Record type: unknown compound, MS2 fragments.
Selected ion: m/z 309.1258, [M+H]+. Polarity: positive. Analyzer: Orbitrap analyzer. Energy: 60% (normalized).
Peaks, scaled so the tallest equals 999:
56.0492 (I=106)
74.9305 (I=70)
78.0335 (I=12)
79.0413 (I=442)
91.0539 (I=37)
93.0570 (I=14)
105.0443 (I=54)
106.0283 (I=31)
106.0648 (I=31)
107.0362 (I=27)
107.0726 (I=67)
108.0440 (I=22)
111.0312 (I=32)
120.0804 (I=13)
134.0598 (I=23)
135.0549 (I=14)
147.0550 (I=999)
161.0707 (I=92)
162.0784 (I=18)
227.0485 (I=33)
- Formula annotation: C15H20N2O3S
- Please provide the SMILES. O=S(=O)(C1CCCCC1)C1CN(C(=O)c2cccnc2)C1
